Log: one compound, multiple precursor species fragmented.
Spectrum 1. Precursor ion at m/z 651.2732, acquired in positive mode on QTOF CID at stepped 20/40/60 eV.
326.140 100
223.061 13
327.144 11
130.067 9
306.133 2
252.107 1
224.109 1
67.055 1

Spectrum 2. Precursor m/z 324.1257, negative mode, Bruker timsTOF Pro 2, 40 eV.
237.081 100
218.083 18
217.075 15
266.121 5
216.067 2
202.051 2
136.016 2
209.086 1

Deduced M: 325.1330 from 651.2732 as [2M+H]+; 325.1330 from 324.1257 as [M-H]-.
formula: C16H20FNO5
fragments: from the [M-H]- precursor, 266.121 C14H17FNO3-, 237.081 C12H12FNO3-
smiles: CCOc1cc(C(=O)N2CC(C)C(F)C2)ccc1OCC(=O)O
